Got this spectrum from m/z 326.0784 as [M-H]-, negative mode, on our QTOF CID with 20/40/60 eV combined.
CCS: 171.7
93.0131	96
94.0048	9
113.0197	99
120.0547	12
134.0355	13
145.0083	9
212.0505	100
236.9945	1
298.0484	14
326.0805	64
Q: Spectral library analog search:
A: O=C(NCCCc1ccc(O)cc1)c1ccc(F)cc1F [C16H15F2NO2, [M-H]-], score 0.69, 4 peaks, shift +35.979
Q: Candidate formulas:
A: C6H17ClF3N7OS (+0.3 ppm), C14H15F2N3O2S (+1.1 ppm), C15H18ClNO5 (-5.1 ppm), C10H15F2N3O7 (-6.5 ppm), C14H10FN7O2 (-7.1 ppm); 70 CHNOPSFCl formulas within 10 ppm
Q: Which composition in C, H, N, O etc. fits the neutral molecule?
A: C14H15F2N3O2S
Q: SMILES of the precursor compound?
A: Cn1nccc1S(=O)(=O)NC1(c2c(F)cccc2F)CCC1
